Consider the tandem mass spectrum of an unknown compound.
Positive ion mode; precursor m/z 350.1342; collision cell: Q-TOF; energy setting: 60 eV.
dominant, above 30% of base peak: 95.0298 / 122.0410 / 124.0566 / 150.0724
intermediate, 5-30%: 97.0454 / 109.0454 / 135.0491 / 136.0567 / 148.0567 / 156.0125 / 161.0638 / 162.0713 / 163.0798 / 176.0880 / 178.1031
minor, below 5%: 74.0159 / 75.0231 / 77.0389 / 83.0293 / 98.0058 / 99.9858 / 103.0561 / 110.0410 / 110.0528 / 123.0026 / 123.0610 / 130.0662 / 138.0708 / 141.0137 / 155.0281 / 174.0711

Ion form [M+H]+; neutral M computed as 350.1342 - 1.0073 = 349.1269.
Q: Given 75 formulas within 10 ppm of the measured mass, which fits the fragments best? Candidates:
C15H14F3N7 +1.8 ppm, 99%
C17H20FN3O2S +2.6 ppm, 100%
C14H18F3N3O4 +5.7 ppm, 99%
C17H20FN3O2S explains m/z 98.0058 as C4H4NS+, a fragment for which C15H14F3N7 has no subformula.
Formula C17H20FN3O2S matches the most product ion signal (+2.6 ppm, 9 rings plus double bonds).
Assigned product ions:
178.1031 C11H13FN+, loss of C6H8N2O2S
176.0880 C11H11FN+, loss of C6H10N2O2S
156.0125 C6H6NO2S+, loss of C11H15FN2
150.0724 C9H9FN+, loss of C8H12N2O2S
148.0567 C9H7FN+, loss of C8H14N2O2S
136.0567 C8H7FN+, loss of C9H14N2O2S
124.0566 C7H7FN+, loss of C10H14N2O2S
122.0410 C7H5FN+, loss of C10H16N2O2S
95.0298 C6H4F+, loss of C11H17N3O2S
Product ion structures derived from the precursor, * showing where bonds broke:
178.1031 *C1CCN(c2ccc(F)cc2)CC1
176.0880 *C1CCN(c2ccc(F)cc2)CC1
156.0125 *C(=O)c1csc(COC)n1
95.0298 *c1ccc(F)cc1
Assigned: N-[1-(4-fluorophenyl)piperidin-4-yl]-2-(methoxymethyl)-1,3-thiazole-4-carboxamide / C17H20FN3O2S / c1cc(N2CCC(NC(=O)c3csc(COC)n3)CC2)ccc1F
